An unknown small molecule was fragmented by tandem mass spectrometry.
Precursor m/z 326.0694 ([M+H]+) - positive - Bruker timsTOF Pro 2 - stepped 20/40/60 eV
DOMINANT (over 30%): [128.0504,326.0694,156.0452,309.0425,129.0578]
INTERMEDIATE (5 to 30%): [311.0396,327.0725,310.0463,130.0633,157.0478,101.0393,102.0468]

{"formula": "C17H12ClN3O2", "smiles": "NC(=O)c1cc(NC(=O)c2cccc3ncccc23)ccc1Cl"}
